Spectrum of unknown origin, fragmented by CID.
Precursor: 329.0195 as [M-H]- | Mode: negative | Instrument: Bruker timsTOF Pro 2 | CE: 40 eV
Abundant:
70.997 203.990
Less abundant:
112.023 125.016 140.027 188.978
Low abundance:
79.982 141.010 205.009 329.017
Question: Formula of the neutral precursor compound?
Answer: C13H15ClN2O2S2
Question: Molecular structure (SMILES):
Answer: Cc1nc(C)c(CNS(=O)(=O)c2cc(Cl)ccc2C)s1
